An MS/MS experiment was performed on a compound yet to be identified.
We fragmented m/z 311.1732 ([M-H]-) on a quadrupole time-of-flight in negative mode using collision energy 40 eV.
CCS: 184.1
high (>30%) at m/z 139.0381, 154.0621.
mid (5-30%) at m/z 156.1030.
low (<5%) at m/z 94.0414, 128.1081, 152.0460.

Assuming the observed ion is [M-H]-, M is 311.1732 + 1.0073 = 312.1805 Da.
Q: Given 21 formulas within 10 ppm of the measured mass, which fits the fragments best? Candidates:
C14H24N4O4 +2.3 ppm, 100%
C12H21FN8O -5.6 ppm, 100%
C14H24F4N2O -6.4 ppm, 97%
Tied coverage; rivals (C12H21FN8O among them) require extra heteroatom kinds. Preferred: C14H24N4O4, +2.3 ppm, RDBE 5.
Top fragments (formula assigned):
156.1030 C8H14NO2-, loss of C6H9N3O2
154.0621 C6H8N3O2-, loss of C8H15NO2
152.0460 C6H6N3O2-, loss of C8H17NO2
Putative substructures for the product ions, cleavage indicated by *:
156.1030 *C(=O)NC(CO)CC(C)(C)C
154.0621 *Nc1cc(C(=O)OC)nn1C
152.0460 *Nc1cc(C(=O)OC)nn1C
Best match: C(=O)(Nc1cc(C(=O)OC)nn1C)NC(CO)CC(C)(C)C [C14H24N4O4]
